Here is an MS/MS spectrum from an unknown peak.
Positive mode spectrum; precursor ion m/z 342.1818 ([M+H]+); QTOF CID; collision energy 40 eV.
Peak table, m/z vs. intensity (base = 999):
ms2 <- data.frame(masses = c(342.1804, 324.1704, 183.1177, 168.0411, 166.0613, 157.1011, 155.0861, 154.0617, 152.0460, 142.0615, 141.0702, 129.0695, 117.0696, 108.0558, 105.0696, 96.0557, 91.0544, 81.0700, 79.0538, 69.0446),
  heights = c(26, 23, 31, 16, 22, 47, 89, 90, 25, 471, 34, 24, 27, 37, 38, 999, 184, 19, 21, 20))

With [M+H]+ as the ion type, we get M = 342.1818 - 1.0073 = 341.1745.
Considering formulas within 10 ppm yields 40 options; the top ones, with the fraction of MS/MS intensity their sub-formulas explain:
C19H23N3O3 +1.7 ppm, 100%
C17H25F2N3S +2.3 ppm, 99%
C13H24N7O2P +4.7 ppm, 99%
C12H20FN9O2 +6.2 ppm, 100%
Tied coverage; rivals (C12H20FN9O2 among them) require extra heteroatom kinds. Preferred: C19H23N3O3, +1.7 ppm, RDBE 10.
Fragment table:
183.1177 C14H15+, loss of C5H9N3O3
157.1011 C12H13+, loss of C7H11N3O3
155.0861 C12H11+, loss of C7H13N3O3
154.0617 C6H8N3O2+, loss of C13H16O
142.0615 C5H8N3O2+, loss of C14H16O
108.0558 C5H6N3+, loss of C14H18O3
105.0696 C8H9+, loss of C11H15N3O3
96.0557 C4H6N3+, loss of C15H18O3
91.0544 C7H7+, loss of C12H17N3O3; benzyl/tropylium
Matched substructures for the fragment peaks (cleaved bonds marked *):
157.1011 *C1CCC(c2ccccc2)CC1
154.0617 *C(=O)Cn1ccc(NC(*)=O)n1
142.0615 *Nc1ccn(CC(=O)O)n1
96.0557 *Cn1ccc(N*)n1
The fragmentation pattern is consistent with O=C(O)Cn1ccc(NC(=O)CC2CCC(c3ccccc3)CC2)n1, formula C19H23N3O3.
